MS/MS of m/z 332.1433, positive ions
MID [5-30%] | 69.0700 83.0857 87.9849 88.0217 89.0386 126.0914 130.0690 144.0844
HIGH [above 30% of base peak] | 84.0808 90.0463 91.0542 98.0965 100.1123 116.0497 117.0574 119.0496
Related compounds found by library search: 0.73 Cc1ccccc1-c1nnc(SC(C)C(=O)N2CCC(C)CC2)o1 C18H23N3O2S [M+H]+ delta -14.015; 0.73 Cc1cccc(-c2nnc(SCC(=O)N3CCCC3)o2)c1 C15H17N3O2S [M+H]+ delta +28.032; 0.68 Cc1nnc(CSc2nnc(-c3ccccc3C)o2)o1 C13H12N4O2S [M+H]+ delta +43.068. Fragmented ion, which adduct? [M+H]+. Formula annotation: C17H21N3O2S. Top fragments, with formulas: 100.1123 C6H14N+; 98.0965 C6H12N+; 91.0542 C7H7+; 90.0463 C7H6+; 84.0808 C5H10N+. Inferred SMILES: Cc1ccccc1-c1nnc(SCC(=O)N2CCC(C)CC2)o1. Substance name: 2-{[5-(2-methylphenyl)-1,3,4-oxadiazol-2-yl]sulfanyl}-1-(4-methylpiperidin-1-yl)ethan-1-one. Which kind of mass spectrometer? Bruker timsTOF Pro 2. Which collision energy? 60 eV. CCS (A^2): 182.2.
